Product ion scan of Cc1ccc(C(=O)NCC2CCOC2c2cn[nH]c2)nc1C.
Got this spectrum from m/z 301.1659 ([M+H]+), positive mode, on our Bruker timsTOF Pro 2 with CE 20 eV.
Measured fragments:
163.087 100 C9H11N2O+
151.087 82 C8H11N2O+
134.060 17 C8H8NO+
133.076 8 C8H9N2+
106.066 7 C7H8N+
81.045 5 C4H5N2+
123.092 3 C7H11N2+
301.167 2 C16H21N4O2+
83.050 2 C5H7O+
Ion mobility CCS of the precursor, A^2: 173.1
